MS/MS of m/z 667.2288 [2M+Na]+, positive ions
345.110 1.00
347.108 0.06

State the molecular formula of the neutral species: C15H19ClN4O2. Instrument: Bruker timsTOF Pro 2. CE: 20 eV. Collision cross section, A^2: 245.7.
